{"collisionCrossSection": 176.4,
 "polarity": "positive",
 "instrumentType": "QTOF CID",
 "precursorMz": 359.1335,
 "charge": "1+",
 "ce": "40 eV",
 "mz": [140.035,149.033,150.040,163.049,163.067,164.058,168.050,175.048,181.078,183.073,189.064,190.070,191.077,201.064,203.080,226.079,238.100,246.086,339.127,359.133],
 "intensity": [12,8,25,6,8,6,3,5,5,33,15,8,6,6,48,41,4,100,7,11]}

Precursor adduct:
[M+H]+
What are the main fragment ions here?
246.086 C10H11F3N3O+; 203.080 C9H10F3N2+; 189.064 C8H8F3N2+; 183.073 C9H9F2N2+; 163.067 C9H8FN2+; 150.040 C5H5F3N2+; 149.033 C5H4F3N2+; 140.035 C6H6NO3+
Annotation, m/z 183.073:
C9H9F2N2+
Lost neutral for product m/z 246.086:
C5H7NO2
Deduce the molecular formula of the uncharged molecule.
C15H17F3N4O3
Structural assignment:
COCc1cc(C(=O)NCC2CCc3nc(C(F)(F)F)cn3C2)no1
